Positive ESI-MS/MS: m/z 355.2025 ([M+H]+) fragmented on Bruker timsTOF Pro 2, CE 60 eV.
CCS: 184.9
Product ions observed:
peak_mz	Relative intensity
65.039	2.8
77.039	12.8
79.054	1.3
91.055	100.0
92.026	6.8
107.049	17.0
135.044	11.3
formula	C21H26N2O3
name	N-[(1-benzyl-3-hydroxypyrrolidin-3-yl)methyl]-3-methoxy-N-methylbenzamide
smiles	COc1cccc(C(=O)N(C)CC2(O)CCN(Cc3ccccc3)C2)c1
